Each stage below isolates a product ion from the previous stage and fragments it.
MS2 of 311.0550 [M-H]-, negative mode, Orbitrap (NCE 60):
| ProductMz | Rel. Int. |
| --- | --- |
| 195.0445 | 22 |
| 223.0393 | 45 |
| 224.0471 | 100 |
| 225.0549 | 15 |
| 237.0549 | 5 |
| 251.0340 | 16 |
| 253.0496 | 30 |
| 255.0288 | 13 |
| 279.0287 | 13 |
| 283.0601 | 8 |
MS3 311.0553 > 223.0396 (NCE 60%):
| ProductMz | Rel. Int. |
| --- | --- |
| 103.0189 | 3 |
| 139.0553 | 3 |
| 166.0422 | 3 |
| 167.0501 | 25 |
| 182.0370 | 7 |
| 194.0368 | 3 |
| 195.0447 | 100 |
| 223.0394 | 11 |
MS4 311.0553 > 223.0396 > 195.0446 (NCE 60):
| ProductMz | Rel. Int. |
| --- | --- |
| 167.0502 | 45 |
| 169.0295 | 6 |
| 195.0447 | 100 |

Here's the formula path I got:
C17H11O6- -(C3H4O3)-> C14H7O3- -(CO)-> C13H7O2-
Empirical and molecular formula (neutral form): C17H12O6. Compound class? Anthracenecarboxylic acids and derivatives. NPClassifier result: Polyketides; Polycyclic aromatic polyketides. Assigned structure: COC(=O)c1c(O)cc2c(c1C)C(=O)c1c(O)cccc1C2=O. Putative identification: aloesaponarin I.
